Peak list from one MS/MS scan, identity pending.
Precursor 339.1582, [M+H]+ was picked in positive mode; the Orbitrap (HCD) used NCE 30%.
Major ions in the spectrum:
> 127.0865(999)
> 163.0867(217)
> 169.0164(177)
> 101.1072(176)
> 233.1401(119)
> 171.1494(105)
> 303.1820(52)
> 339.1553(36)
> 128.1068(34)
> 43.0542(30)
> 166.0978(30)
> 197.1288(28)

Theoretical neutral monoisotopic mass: 338.1510
Any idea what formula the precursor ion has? C16H24ClN4O2+
Major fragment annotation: 169.0164 C7H6ClN2O+, 163.0867 C9H11N2O+, 127.0865 C6H11N2O+
What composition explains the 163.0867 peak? C9H11N2O+
Loss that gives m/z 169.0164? C9H18N2O
What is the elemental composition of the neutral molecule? C16H23ClN4O2
Number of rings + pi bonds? 7
functional_groups: amide, urea, pyridine, aryl chloride
SMILES: Cc1c(Cl)cncc1NC(=O)N1CCCN(C(=O)C(C)C)CC1
